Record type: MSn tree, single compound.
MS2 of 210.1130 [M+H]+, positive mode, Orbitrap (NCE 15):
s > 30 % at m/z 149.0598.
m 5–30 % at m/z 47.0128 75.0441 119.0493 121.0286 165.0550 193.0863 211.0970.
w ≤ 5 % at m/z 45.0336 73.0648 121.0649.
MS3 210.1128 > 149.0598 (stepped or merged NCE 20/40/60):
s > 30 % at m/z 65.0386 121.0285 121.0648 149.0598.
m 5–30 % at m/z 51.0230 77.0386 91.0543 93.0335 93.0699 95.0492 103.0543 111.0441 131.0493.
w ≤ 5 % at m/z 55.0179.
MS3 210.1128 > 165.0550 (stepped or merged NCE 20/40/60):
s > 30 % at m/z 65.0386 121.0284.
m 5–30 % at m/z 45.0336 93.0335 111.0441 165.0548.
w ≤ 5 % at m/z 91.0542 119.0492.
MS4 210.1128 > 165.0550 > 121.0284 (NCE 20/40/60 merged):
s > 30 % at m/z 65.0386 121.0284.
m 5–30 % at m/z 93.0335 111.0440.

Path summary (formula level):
C11H16NO3+ -(C2H7NO)-> C9H9O2+
C11H16NO3+ -(C2H7N)-> C9H9O3+ -(C2H4O)-> C7H5O2+
Write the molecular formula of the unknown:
C11H15NO3
Identify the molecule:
Etosalamide
Report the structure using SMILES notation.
CCOCCOc1ccccc1C(N)=O
